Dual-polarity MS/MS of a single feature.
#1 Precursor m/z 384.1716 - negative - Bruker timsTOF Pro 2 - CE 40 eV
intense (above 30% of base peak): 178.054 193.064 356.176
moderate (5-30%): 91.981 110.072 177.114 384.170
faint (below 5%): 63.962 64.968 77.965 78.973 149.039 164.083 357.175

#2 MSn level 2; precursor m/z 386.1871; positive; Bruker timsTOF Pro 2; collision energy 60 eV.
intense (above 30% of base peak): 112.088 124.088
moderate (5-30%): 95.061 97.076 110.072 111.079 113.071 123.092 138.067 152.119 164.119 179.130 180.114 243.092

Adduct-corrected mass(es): 385.1789 from 384.1716 as [M-H]-; 385.1798 from 386.1871 as [M+H]+.
formula: C16H27N5O4S
fragments: from the [M-H]- precursor, 356.176 C15H26N5O3S-, 193.064 C6H13N2O3S-, 178.054 C6H12NO3S-, 110.072 C5H8N3-, 91.981 CH2NO2S-
smiles: Cc1cc(N2CCCC(NS(=O)(=O)N3CC(C)OC(C)C3)C2=O)n(C)n1
